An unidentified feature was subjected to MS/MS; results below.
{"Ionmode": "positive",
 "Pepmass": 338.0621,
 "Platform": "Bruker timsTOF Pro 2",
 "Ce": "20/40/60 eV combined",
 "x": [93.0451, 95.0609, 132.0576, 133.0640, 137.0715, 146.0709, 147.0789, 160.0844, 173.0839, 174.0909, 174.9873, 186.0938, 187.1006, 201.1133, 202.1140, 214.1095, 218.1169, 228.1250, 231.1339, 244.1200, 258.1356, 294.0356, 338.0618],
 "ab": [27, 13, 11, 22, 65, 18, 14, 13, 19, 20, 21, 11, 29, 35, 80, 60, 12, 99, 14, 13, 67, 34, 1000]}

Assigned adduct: [M+H]+. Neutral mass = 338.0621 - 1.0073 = 337.0548 Da.
Allowing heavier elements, C13H16BrN5O fits at +3.0 ppm (RDBE 8).
My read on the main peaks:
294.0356 C11H13BrN5+, loss of C2H4O
258.1356 C13H16N5O+, loss of hydrogen bromide (BrH)
228.1250 C12H14N5+, loss of CH3BrO
214.1095 C11H12N5+, loss of C2H5BrO
Substructures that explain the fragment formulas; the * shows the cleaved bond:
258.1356 *c1c(C)nn(-c2cc(N3CCOCC3)ncn2)c1C
Candidate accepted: Cc1nn(-c2cc(N3CCOCC3)ncn2)c(C)c1Br, C13H16BrN5O.
